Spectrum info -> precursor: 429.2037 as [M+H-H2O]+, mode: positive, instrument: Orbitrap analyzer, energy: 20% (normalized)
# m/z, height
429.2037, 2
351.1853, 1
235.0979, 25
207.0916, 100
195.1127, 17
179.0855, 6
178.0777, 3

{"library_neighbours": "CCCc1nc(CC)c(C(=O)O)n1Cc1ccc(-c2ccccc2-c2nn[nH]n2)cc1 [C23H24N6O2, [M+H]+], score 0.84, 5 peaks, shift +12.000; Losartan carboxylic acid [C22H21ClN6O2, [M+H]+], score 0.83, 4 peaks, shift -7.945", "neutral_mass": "446.2066", "candidate_formulas": "C17H31F4N4O3P (0.0 ppm), C24H26N6O3 (+0.8 ppm), C23H39ClO2S2 (-2.3 ppm), C20H34N2O7S (-3.8 ppm); 84 CHNOPSFCl formulas within 5 ppm", "formula": "C24H26N6O3", "class": "Biphenyls and derivatives", "groups": "carboxylic acid, alcohol, benzene ring, imidazole", "smiles": "CCCc1nc(C(C)(C)O)c(C(=O)O)n1Cc1ccc(-c2ccccc2-c2nn[nH]n2)cc1", "name": "Olmesartan"}
